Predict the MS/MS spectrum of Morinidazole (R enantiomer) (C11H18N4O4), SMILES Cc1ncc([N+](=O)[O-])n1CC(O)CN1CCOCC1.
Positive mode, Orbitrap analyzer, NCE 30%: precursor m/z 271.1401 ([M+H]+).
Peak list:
mz,intensity
100.0755,100
144.1018,25
98.0599,3
126.0912,3
271.1409,2
